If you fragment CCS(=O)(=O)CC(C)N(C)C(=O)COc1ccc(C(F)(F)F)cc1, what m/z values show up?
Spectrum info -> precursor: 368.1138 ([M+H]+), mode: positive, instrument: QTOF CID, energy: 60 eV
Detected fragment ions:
145.027	100	C7H4F3+
127.036	20
175.037	8	C8H6F3O+
98.061	7	C5H8NO+
77.006	7	C2H5OS+
147.042	6	C7H6F3+
173.033	6
79.022	6	C2H7OS+
Ion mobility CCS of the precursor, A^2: 181.9
